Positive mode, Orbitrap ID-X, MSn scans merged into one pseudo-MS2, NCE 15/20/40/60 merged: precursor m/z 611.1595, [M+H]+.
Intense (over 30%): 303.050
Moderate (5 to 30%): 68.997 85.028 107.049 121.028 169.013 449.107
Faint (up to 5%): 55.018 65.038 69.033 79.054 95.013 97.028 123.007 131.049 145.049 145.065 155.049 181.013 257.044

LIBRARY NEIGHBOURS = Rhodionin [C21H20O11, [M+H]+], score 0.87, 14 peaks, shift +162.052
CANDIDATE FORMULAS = C35H23ClN6O3 (+0.3 ppm), C27H30O16 (-1.9 ppm), C23H27ClN8O10 (-2.7 ppm); 508 CHNOPSFCl formulas within 5 ppm
FORMULA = C27H30O16
CLASS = Flavonoids
NP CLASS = Shikimates and Phenylpropanoids / Flavonoids
GROUPS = phenol; alcohol; glycoside; benzene ring
SMILES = CC1OC(Oc2cc(O)c3c(=O)c(OC4OC(CO)C(O)C(O)C4O)c(-c4ccc(O)cc4)oc3c2O)C(O)C(O)C1O
NAME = Sinocrassoside C1
MAIN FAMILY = Crassulaceae
